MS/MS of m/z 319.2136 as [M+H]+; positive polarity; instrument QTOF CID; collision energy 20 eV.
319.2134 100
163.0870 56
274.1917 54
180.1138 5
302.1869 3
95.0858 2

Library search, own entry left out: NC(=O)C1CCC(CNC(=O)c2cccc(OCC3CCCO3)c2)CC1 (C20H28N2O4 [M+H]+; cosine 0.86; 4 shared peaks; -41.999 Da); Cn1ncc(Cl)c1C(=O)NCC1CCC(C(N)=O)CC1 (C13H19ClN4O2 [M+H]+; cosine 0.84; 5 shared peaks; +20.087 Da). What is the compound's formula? C17H26N4O2. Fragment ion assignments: 274.1917 C16H24N3O+, 180.1138 C9H14N3O+, 163.0870 C9H11N2O+. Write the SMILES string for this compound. CCc1ncnc(CC)c1C(=O)NCC1CCC(C(N)=O)CC1. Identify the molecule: 4,6-diethyl-N-{[(1r,4r)-4-carbamoylcyclohexyl]methyl}pyrimidine-5-carboxamide.
